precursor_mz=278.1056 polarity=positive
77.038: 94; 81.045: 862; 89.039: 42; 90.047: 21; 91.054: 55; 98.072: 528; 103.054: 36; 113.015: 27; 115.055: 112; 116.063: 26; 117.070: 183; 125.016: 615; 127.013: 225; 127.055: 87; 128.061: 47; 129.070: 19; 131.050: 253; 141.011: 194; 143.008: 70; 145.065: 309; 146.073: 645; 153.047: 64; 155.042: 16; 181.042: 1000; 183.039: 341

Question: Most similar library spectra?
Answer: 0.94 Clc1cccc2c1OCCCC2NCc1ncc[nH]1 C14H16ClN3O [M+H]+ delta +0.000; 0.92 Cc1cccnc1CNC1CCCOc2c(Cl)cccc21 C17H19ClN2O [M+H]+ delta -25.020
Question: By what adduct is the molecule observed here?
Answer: [M+H]+
Question: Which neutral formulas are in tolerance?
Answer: C14H16ClN3O (+0.5 ppm), C12H12FN5O2 (+3.0 ppm), C13H21Cl2NO (-6.1 ppm), C9H16FN5O2S (-9.2 ppm); 25 CHNOPSFCl formulas within 10 ppm
Question: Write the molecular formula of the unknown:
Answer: C14H16ClN3O
Question: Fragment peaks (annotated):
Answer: 181.042 C10H10ClO+, 145.065 C10H9O+, 141.011 C7H6ClO+, 131.050 C9H7O+, 125.016 C7H6Cl+, 117.070 C9H9+, 98.072 C4H8N3+, 81.045 C4H5N2+
Question: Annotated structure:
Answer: O1CCCC(NCc2ncc[nH]2)c2ccc(Cl)cc21
Question: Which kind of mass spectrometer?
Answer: Bruker timsTOF Pro 2
Question: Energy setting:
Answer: 20/40/60 eV combined
Question: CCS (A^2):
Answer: 159.9
